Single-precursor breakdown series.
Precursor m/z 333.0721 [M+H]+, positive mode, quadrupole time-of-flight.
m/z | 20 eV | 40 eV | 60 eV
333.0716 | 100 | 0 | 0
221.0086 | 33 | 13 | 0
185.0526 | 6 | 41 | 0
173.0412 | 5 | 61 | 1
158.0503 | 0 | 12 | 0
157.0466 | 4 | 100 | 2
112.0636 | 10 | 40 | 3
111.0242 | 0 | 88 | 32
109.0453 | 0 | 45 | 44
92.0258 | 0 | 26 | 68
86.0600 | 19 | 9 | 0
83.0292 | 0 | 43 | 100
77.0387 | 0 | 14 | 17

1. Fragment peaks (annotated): 221.0086 C8H7F2O3S+; 157.0466 C8H7F2O+; 112.0636 C5H8N2O+; 109.0453 C7H6F+; 92.0258 C6H4O+; 77.0387 C6H5+
2. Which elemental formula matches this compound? C13H14F2N2O4S
3. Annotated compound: 4-(2,2-difluoroethoxy)-N-(3,4-dimethyl-1,2-oxazol-5-yl)benzene-1-sulfonamide
4. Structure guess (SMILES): Cc1noc(NS(=O)(=O)c2ccc(OCC(F)F)cc2)c1C
